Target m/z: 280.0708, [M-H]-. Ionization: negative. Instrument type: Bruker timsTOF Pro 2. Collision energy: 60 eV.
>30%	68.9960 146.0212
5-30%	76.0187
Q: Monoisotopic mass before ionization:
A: 281.0776
Q: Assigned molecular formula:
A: C13H10F3N3O
Q: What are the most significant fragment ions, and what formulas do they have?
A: 146.0212 C6H3F3N-; 76.0187 C5H2N-; 68.9960 CF3-
Q: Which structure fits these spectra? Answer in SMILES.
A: O=C(NCc1ccccn1)c1ccc(C(F)(F)F)nc1
Q: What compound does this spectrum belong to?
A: N-[(pyridin-2-yl)methyl]-6-(trifluoromethyl)pyridine-3-carboxamide
